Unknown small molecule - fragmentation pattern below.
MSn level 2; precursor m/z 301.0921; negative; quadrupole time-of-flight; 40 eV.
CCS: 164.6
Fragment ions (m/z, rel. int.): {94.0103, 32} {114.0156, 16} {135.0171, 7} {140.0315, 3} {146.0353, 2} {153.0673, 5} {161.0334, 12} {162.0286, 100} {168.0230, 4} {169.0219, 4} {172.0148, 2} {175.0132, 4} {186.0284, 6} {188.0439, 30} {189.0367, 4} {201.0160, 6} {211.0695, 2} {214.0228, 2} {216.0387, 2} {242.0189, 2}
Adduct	[M-H]-
Formula	C12H13F3N4O2
Name	1-(propan-2-yl)-3-{[6-(trifluoromethyl)pyridazin-3-yl]amino}pyrrolidine-2,5-dione
Smiles	CC(C)N1C(=O)CC(Nc2ccc(C(F)(F)F)nn2)C1=O
